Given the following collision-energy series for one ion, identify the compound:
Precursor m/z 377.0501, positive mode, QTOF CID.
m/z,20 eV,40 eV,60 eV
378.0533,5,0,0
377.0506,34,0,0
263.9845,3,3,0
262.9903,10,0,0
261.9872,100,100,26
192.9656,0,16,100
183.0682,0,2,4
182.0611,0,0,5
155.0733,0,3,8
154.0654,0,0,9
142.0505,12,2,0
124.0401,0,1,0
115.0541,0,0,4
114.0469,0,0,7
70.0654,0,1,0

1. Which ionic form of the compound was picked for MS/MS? [M+H]+
2. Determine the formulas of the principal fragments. 261.9872 C12H9BrNO+; 142.0505 C6H8NO3+
3. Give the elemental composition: C17H17BrN2O3
4. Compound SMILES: Cn1c(C(=O)N2CCC(C(=O)O)C2)ccc1-c1cccc(Br)c1
